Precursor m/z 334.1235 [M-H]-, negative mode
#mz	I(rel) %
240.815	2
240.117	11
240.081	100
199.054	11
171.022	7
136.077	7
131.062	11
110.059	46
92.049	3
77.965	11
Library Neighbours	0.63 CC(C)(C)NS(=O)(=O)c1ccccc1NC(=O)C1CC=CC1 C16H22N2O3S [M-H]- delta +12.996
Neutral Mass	335.1304
Formula	C16H21N3O3S
Precursor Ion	C16H20N3O3S-
Fragments	240.117 C11H18N3OS-, 240.081 C10H14N3O2S-, 199.054 C8H11N2O2S-, 131.062 C8H7N2-, 77.965 NO2S-
Name	2-[4-(hex-5-ynoyl)piperazin-1-yl]benzene-1-sulfonamide
Smiles	C#CCCCC(=O)N1CCN(c2ccccc2S(N)(=O)=O)CC1
Instrument	Bruker timsTOF Pro 2
Collision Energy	40 eV
Ccs	191.9
